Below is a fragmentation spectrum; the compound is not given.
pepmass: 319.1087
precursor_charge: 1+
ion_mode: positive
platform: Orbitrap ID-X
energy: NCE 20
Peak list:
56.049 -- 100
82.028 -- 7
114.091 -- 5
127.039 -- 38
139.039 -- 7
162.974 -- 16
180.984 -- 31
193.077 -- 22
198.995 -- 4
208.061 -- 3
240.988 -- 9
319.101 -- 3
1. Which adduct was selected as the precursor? [M+H]+
2. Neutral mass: 318.1016
3. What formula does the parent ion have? C16H16FN2O4+
4. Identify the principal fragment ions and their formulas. 193.077 C10H10FN2O+; 139.039 C7H7O3+; 127.039 C6H7O3+; 82.028 C4H4NO+; 56.049 C3H6N+
5. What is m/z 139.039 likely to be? C7H7O3+
6. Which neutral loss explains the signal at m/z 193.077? C6H6O3
7. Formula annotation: C16H15FN2O4
8. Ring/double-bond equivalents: 10
9. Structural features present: urea, benzene ring, aryl fluoride
10. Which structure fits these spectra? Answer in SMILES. Cc1cc(OC2CN(C(=O)Nc3ccccc3F)C2)cc(=O)o1
